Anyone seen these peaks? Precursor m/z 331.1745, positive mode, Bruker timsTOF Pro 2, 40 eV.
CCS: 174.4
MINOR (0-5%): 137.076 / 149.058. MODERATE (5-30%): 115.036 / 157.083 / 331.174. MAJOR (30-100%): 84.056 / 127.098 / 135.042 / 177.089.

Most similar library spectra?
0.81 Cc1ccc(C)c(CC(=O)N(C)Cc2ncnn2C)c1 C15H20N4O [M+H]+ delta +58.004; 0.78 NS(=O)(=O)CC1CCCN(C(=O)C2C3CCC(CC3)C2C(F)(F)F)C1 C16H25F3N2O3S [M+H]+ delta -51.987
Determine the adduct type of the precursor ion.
[M+H]+
If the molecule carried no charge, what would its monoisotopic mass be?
330.1667
State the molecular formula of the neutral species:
C15H21F3N4O
Proposed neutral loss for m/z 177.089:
C6H10N4O
Can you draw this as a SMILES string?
CN(Cc1nncn1C)C(=O)C1C2CCC(CC2)C1C(F)(F)F
